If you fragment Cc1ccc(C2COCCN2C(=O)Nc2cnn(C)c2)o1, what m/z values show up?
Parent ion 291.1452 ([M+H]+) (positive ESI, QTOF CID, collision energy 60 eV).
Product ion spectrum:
# ++ (5-30%)
82.053 [C4H6N2+] 96.056 [C4H6N3+] 97.040 [C4H5N2O+] 107.025 [C5H3N2O+] 109.027 [C6H5O2+]
# +++ (30-100%)
69.045 [C3H5N2+] 81.045 [C4H5N2+] 124.051 [C5H6N3O+]
Collision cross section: 172.0
